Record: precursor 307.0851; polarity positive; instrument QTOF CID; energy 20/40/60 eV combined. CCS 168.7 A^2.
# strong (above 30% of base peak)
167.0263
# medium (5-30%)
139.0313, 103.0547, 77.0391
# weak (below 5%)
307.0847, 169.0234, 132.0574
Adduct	[M+H]+
Fragments	167.0263 C9H8ClO+, 139.0313 C8H8Cl+, 103.0547 C8H7+, 77.0391 C6H5+
Diagnostic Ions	77.0391 = phenyl
Formula	C15H15ClN2O3
Groups	imide, tertiary amine, benzene ring, pyrrolidine, aryl chloride
Smiles	O=C1NC(=O)C2CN(Cc3cc(Cl)cc4c3OCC4)CC12
